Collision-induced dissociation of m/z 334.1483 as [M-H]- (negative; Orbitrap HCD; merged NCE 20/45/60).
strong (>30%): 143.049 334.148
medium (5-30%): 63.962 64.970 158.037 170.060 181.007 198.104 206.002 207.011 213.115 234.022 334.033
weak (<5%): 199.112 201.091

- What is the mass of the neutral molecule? 335.1555
- Formula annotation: C18H25NO3S
- Which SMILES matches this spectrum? CCCCOc1ccc2cc(S(=O)(=O)NCC(C)C)ccc2c1
